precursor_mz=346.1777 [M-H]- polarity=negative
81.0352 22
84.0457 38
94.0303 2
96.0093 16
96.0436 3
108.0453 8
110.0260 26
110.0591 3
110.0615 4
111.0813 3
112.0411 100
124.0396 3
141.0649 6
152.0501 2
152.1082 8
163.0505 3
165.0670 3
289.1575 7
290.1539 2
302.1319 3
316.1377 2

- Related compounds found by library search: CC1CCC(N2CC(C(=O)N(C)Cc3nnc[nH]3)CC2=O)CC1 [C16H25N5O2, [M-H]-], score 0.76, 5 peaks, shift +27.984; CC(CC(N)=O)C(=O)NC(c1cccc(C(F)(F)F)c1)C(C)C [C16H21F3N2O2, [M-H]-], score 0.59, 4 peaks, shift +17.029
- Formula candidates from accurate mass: C18H25N3O4 (+1.4 ppm), C15H26FN3O5 (-1.9 ppm), C16H30NO5P (-3.4 ppm), C13H25F4N3O3 (+5.1 ppm); 35 CHNOPSFCl formulas within 10 ppm
- Which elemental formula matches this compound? C18H25N3O4
- Assign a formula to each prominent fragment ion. 289.1575 C16H21N2O3-, 152.1082 C9H14NO-, 112.0411 C5H6NO2-, 110.0615 C6H8NO-, 110.0260 C5H4NO2-, 108.0453 C6H6NO-, 84.0457 C4H6NO-, 81.0352 C5H5O-
- Loss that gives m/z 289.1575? C2H3NO
- What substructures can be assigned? amide; lactam; pyrrolidine; furan
- Candidate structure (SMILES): Cc1cocc1C(=O)N1CC(NC(=O)C2(C)CNC(=O)C2)C(C)(C)C1
- Compound: N-[4,4-dimethyl-1-(4-methylfuran-3-carbonyl)pyrrolidin-3-yl]-3-methyl-5-oxopyrrolidine-3-carboxamide
- MS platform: Bruker timsTOF Pro 2
- Collision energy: 60 eV
- Collision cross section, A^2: 189.3
